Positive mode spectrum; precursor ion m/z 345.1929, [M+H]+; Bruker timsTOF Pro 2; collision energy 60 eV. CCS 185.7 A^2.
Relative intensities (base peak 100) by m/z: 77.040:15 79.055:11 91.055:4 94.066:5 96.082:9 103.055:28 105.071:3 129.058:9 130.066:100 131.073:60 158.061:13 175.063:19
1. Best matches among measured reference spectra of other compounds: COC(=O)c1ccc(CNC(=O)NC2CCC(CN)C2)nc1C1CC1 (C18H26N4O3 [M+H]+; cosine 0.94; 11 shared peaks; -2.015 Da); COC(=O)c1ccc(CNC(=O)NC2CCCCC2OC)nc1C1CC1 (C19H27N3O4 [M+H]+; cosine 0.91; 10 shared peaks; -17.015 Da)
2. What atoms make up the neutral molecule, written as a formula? C18H24N4O3
3. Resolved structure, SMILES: COC(=O)c1ccc(CNC(=O)NCC23CC(CN2)C3)nc1C1CC1
4. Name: methyl 6-({[({2-azabicyclo[2.1.1]hexan-1-yl}methyl)carbamoyl]amino}methyl)-2-cyclopropylpyridine-3-carboxylate
